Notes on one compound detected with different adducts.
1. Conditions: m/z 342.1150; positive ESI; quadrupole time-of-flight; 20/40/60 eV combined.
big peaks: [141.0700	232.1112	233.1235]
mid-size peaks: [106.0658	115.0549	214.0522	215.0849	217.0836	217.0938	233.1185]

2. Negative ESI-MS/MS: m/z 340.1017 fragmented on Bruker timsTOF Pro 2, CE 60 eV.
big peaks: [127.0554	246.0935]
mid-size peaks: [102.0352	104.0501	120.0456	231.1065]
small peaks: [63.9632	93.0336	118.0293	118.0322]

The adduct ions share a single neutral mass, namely 341.1077 from 342.1150 as [M+H]+, 341.1090 from 340.1017 as [M-H]-.
1. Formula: C19H19NO3S
2. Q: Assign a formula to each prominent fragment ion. from the [M-H]- precursor, 127.0554 C10H7-, 104.0501 C7H6N-, 102.0352 C7H4N-
3. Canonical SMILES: O=S(=O)(CCO)c1ccc(NCc2ccc3ccccc3c2)cc1
4. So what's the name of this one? 2-(4-{[(naphthalen-2-yl)methyl]amino}benzenesulfonyl)ethan-1-ol
